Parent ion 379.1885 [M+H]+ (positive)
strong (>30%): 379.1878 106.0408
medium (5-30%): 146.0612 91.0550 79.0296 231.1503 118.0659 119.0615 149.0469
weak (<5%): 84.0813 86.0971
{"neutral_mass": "378.1804", "formula": "C20H22N6O2", "fragments": "231.1503 C14H19N2O+; 149.0469 C6H5N4O+; 146.0612 C9H8NO+; 118.0659 C8H8N+; 91.0550 C7H7+; 79.0296 C4H3N2+", "diagnostic_ions": "91.0550 = benzyl/tropylium, 84.0813 = tetrahydropyridinium (piperidine type)", "smiles": "O=C(NCc1ccc(CN2CCCCC2)cc1)c1nc(-c2cnccn2)no1", "name": "N-({4-[(piperidin-1-yl)methyl]phenyl}methyl)-3-(pyrazin-2-yl)-1,2,4-oxadiazole-5-carboxamide", "instrument": "Bruker timsTOF Pro 2", "collision_energy": "20/40/60 eV combined", "ccs": "189.4"}
